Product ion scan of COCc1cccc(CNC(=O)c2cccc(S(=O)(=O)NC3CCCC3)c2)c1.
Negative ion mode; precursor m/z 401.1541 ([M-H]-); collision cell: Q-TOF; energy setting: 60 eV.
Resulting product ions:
63.963	30	O2S-
64.971	28	HO2S-
79.980	2	H2NO2S-
148.044	100	C5H10NO2S-
CCS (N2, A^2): 200.5
